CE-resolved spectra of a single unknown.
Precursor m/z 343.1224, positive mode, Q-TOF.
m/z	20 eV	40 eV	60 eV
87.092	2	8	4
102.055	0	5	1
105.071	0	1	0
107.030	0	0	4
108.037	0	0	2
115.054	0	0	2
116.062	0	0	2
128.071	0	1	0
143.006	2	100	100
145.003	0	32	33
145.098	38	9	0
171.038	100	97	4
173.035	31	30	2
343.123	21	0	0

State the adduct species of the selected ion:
[M+H]+
List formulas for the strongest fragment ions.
171.038 C9H9ClF+; 145.098 C6H13N2O2+
Formula:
C16H20ClFN2O3
Translate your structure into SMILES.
CC(C)(C(=O)N1CCN(C(=O)CO)CC1)c1ccc(Cl)cc1F
